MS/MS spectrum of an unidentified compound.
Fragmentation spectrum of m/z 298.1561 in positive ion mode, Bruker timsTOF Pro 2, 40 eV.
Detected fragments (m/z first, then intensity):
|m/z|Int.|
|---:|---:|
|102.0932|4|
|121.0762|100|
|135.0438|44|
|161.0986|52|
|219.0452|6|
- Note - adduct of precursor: [M+H]+
- Formula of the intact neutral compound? C17H19N3O2
- SMILES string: O=C(O)c1ccc(CN2CCN(c3ccccn3)CC2)cc1
- Molecule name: 4-{[4-(pyridin-2-yl)piperazin-1-yl]methyl}benzoic acid
